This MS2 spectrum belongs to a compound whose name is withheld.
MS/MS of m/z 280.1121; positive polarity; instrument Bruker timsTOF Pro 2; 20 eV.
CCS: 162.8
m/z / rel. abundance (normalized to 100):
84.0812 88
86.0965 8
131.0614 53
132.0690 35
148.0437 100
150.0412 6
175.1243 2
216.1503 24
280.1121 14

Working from [M+H]+: M = 280.1121 - 1.0073 = 279.1048 Da.
Of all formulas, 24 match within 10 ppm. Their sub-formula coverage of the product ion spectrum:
C13H17N3O2S +2.4 ppm, 100%
C11H22NO3PS -3.5 ppm, 98%
C12H22ClNO2S -4.1 ppm, 98%
The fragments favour C13H17N3O2S (+2.4 ppm; RDBE 7).
Fragment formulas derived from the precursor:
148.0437 C5H10NO2S+, loss of C8H8N2
132.0690 C8H8N2+, loss of C5H10NO2S
131.0614 C8H7N2+, loss of C5H11NO2S
86.0965 C5H12N+, loss of C8H6N2O2S
84.0812 C5H10N+, loss of C8H8N2O2S; tetrahydropyridinium (piperidine type)
Each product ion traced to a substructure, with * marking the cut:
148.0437 *S(=O)(=O)N1CCCCC1
132.0690 *N(C)c1cccc(C#N)c1
131.0614 *N(C)c1cccc(C#N)c1
86.0965 *N1CCCCC1
The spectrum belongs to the C13H17N3O2S compound CN(c1cccc(C#N)c1)S(=O)(=O)N1CCCCC1.
